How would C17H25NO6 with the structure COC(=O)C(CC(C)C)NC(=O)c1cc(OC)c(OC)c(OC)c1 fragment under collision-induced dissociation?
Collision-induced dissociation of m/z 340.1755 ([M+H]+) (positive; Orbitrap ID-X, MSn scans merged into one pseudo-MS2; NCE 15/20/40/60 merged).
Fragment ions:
53.039 18, 77.039 9, 79.054 8, 81.033 16, 124.052 9, 152.047 14, 167.070 10, 195.065 100
